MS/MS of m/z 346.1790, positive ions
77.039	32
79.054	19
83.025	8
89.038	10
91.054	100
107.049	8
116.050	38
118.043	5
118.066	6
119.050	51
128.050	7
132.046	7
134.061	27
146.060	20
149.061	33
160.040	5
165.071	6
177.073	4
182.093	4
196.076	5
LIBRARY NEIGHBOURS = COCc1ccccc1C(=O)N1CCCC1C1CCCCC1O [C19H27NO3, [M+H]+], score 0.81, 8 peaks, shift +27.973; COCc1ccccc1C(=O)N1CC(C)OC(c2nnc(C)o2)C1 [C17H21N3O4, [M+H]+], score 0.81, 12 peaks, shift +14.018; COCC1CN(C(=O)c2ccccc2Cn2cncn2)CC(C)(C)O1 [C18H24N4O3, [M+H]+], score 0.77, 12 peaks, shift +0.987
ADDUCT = [M+H]+
CANDIDATE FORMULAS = C13H26F3N3O2S (+5.6 ppm), C20H24FNO3 (-6.7 ppm), C11H26F2N5O3P (-7.0 ppm), C18H23N3O4 (+8.3 ppm), C13H30ClFN3O2P (-9.0 ppm); 47 CHNOPSFCl formulas within 10 ppm
FORMULA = C18H23N3O4
FRAGMENTS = 149.061 C9H9O2+, 119.050 C8H7O+, 116.050 C8H6N+, 91.054 C7H7+, 77.039 C6H5+
DIAGNOSTIC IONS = 91.054 = benzyl/tropylium; 77.039 = phenyl
GROUPS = amide; alcohol; methoxy; benzene ring
SMILES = COCc1ccccc1C(=O)NCC1CC(c2nc(C)no2)CC1O
INSTRUMENT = Bruker timsTOF Pro 2
COLLISION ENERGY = 60 eV
CCS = 187.7
